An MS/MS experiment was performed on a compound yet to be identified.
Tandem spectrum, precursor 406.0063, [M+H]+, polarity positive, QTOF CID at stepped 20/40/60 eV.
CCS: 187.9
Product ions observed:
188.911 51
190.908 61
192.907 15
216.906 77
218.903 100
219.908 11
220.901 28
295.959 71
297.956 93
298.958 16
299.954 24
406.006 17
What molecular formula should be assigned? C16H13BrClN5O. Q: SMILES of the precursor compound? C(=O)(Nc1cc(C)nn1-c1ccc(C)nn1)c1ccc(Br)c(Cl)c1. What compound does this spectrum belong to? 4-bromo-3-chloro-N-[3-methyl-1-(6-methylpyridazin-3-yl)-1H-pyrazol-5-yl]benzamide.
